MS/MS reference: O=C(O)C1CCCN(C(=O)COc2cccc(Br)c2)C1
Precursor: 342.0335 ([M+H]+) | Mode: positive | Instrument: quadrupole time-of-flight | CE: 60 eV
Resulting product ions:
**+++ [>30%]** 84.081 [C5H10N+] 126.092 [C7H12NO+] 154.949 [C6H4Br+]
**++ [5-30%]** 67.054 [C5H7+] 76.030 [C6H4+] 77.038 [C6H5+] 78.046 [C6H6+] 82.065 [C5H8N+] 94.065 [C6H8N+] 110.060 [C6H8NO+] 128.071 [C6H10NO2+]
